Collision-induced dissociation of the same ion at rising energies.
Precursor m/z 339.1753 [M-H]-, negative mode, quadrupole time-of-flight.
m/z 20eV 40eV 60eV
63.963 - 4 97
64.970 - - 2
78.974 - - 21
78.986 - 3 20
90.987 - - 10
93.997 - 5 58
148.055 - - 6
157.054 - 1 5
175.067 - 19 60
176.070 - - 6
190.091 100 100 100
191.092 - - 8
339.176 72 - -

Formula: C17H28N2O3S
Smiles: C1CC(C)CCC1NS(=O)(=O)CC(=O)NC1C2C3CCC(C3)C12
